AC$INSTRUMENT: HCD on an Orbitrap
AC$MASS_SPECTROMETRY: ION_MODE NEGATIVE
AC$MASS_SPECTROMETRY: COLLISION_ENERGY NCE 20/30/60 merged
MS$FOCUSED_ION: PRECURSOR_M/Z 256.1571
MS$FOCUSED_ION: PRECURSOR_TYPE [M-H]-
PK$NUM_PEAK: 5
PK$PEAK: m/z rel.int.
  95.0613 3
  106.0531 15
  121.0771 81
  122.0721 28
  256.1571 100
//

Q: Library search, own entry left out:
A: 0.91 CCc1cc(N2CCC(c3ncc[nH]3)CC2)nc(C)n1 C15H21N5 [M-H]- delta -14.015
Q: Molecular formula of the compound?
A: C14H19N5
Q: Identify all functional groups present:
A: piperidine, imidazole
Q: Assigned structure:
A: Cc1cnc(C)c(N2CCC(c3ncc[nH]3)CC2)n1
